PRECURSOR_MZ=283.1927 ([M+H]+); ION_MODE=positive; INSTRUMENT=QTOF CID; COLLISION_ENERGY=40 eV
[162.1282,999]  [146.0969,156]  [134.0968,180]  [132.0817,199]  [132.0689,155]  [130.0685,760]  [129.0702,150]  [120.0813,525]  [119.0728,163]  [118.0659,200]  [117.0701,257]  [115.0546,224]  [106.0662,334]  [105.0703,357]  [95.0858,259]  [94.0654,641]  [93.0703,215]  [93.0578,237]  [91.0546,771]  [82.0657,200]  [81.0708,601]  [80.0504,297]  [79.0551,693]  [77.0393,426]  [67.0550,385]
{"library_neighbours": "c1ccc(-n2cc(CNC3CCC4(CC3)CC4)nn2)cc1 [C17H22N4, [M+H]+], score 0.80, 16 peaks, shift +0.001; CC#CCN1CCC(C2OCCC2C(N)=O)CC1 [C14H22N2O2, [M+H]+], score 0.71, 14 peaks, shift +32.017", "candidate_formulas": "C17H22N4 (+3.5 ppm), C13H27FO5 (+4.2 ppm), C11H24F2N4O2 (-4.6 ppm), C7H20F2N10 (+4.9 ppm); 12 CHNOPSFCl formulas within 10 ppm", "formula": "C17H22N4", "fragments": "94.0654 C6H8N+; 91.0546 C7H7+; 79.0551 C6H7+", "diagnostic_ions": "77.0393 = phenyl", "groups": "secondary amine, benzene ring", "smiles": "c1ccc(-n2cc(CNC3CC4(CCCC4)C3)nn2)cc1"}
